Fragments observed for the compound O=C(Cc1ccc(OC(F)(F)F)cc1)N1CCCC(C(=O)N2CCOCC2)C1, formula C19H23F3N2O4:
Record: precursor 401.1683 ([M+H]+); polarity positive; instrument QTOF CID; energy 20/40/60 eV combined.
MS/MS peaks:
<pre>
84.081: 409
88.076: 119
112.076: 651
175.037: 244
199.145: 129
286.106: 117
314.101: 133
383.158: 36
401.170: 999
</pre>
